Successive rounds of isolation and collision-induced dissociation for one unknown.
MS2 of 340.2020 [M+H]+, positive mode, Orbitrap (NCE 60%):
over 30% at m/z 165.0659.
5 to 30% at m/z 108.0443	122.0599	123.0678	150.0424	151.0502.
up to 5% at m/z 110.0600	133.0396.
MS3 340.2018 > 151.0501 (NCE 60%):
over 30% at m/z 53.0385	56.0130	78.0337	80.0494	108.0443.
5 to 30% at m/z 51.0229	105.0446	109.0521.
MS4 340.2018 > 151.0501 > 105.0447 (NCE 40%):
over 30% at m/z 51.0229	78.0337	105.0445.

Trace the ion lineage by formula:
C20H26N3O2+ -(C13H19N)-> C7H7N2O2+ -(CH2O2)-> C6H5N2+
{"formula": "C20H25N3O2", "smiles": "COc1ccc(CNC(=O)NC2CCC(c3ccccc3)CC2)cn1", "name": "3-[(6-methoxypyridin-3-yl)methyl]-1-(4-phenylcyclohexyl)urea"}
